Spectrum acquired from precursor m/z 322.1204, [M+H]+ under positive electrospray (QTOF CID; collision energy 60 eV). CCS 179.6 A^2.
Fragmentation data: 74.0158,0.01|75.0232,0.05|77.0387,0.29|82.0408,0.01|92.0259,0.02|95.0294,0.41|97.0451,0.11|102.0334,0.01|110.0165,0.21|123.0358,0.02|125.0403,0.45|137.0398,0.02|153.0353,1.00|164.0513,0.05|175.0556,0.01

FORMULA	C15H16FN3O4
SMILES	COc1ccc(C(=O)Nc2cnn(C(C)(C)C(=O)O)c2)cc1F
